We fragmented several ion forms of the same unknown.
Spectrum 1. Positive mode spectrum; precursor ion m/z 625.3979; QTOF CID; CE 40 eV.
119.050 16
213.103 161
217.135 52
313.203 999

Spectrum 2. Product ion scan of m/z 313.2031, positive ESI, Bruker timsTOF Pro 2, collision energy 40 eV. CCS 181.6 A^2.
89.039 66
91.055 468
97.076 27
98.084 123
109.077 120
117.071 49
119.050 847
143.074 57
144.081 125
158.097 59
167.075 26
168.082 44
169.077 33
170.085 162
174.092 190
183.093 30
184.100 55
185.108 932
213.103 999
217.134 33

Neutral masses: 312.1953 from 625.3979 as [2M+H]+; 312.1958 from 313.2031 as [M+H]+.
Formula	C18H24N4O
Fragments	from the [M+H]+ precursor, 213.103 C13H13N2O+; 185.108 C12H13N2+; 174.092 C11H12NO+; 119.050 C8H7O+; 91.055 C7H7+
Smiles	Cc1cc(C)n(Cc2cccc(C(=O)N3CCNC(C)C3)c2)n1
